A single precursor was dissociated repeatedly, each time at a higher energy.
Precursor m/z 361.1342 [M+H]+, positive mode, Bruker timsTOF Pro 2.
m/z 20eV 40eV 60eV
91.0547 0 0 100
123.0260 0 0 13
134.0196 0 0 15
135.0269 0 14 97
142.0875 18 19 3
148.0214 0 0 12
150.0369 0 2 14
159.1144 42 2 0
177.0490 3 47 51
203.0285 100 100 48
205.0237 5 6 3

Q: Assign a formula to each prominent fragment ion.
203.0285 C10H7N2OS+; 177.0490 C9H9N2S+; 159.1144 C7H15N2O2+; 142.0875 C7H12NO2+
What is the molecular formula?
C17H20N4O3S
Give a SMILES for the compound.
COC(=O)N1CCC(NC(=O)Nc2nc(-c3ccccc3)cs2)CC1
